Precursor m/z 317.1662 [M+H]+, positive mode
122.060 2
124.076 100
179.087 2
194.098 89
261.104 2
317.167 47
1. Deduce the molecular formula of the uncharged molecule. C18H21FN2O2
2. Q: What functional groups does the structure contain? methoxy; secondary amine; benzene ring; pyridine; aryl fluoride
3. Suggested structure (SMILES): COc1ccc(CNC2CC(C)(C)Oc3cc(F)ccc32)cn1
4. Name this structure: 7-fluoro-N-[(6-methoxypyridin-3-yl)methyl]-2,2-dimethyl-3,4-dihydro-2H-1-benzopyran-4-amine
5. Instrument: Bruker timsTOF Pro 2
6. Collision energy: 20 eV
7. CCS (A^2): 168.1
